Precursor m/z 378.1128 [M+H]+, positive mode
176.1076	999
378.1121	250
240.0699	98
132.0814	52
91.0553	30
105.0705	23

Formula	C17H19N3O5S
Fragments	240.0699 C11H14NO3S+
Smiles	O=C(NCc1ccc(S(=O)(=O)N2CCOCC2)cc1)c1ncccc1O
Name	3-hydroxy-N-{[4-(morpholine-4-sulfonyl)phenyl]methyl}pyridine-2-carboxamide
Instrument	Bruker timsTOF Pro 2
Collision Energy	stepped 20/40/60 eV
Ccs	185.0
